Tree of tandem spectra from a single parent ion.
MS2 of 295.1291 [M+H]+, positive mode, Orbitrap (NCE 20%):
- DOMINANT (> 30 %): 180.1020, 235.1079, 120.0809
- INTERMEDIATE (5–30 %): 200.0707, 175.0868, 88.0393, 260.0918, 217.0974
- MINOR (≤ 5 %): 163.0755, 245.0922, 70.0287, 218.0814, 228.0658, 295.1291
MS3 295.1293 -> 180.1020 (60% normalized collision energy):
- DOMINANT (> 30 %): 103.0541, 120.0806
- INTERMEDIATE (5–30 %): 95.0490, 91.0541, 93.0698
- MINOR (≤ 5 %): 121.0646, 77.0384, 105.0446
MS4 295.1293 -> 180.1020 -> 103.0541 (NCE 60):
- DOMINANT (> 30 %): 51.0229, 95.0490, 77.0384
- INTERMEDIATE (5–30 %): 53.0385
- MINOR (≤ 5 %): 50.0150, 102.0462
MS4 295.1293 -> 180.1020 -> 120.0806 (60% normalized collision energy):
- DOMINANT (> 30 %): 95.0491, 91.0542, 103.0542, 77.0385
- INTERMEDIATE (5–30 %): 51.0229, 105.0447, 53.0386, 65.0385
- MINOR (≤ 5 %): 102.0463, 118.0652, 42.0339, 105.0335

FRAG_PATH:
C14H19N2O5+ -(C4H5NO3)-> C10H14NO2+ -(C2H7NO2)-> C8H7+
C14H19N2O5+ -(C4H5NO3)-> C10H14NO2+ -(C2H4O2)-> C8H10N+
1. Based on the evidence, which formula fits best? C14H18N2O5
2. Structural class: Carboxylic acids and derivatives / Amino acids, peptides, and analogues
3. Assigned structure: COC(=O)C(Cc1ccccc1)NC(=O)C(N)CC(=O)O
4. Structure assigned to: aspartame
